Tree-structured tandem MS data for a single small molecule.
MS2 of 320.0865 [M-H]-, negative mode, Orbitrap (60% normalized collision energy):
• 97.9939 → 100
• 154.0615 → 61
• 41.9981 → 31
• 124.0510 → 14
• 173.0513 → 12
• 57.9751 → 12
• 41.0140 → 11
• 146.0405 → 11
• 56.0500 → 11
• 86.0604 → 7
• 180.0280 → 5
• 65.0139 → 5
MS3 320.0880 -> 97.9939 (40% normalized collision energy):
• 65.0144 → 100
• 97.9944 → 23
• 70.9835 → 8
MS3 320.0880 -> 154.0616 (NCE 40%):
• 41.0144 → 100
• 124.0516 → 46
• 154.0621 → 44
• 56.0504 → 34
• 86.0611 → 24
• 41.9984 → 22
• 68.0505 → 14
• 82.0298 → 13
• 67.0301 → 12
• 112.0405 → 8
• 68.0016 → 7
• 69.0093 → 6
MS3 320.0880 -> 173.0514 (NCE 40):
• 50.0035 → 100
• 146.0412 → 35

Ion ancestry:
C15H15FN3O2S- -(C12H13FNO2)-> C3H2N2S-
Assigned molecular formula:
C15H16FN3O2S
Enter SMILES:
O=C(Nc1ncc(Cc2cccc(F)c2)s1)N1CCOCC1
